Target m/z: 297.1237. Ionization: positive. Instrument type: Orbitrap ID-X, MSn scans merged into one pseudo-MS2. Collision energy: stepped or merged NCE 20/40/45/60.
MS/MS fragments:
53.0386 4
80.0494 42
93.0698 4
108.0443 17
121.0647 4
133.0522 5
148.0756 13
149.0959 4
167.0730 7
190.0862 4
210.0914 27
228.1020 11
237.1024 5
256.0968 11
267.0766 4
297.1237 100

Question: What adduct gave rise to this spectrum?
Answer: [M+H]+
Question: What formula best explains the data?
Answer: C17H16N2O3
Question: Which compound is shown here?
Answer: OXFBD04
Question: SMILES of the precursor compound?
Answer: Cc1noc(C)c1-c1cc(O)cc(C(O)c2cccnc2)c1
